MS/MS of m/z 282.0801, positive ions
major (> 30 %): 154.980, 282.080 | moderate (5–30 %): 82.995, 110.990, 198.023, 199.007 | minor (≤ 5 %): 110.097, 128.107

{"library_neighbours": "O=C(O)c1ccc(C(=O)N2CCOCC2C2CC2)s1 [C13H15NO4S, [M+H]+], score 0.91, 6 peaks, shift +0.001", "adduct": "[M+H]+", "formula": "C13H15NO4S", "fragments": "199.007 C8H7O4S+, 154.980 C6H3O3S+, 110.990 C5H3OS+", "smiles": "O=C(O)c1ccc(C(=O)N2CCOC3CCCC32)s1", "name": "5-{octahydrocyclopenta[b][1,4]oxazine-4-carbonyl}thiophene-2-carboxylic acid", "instrument": "Bruker timsTOF Pro 2", "collision_energy": "stepped 20/40/60 eV", "ccs": "162.9"}
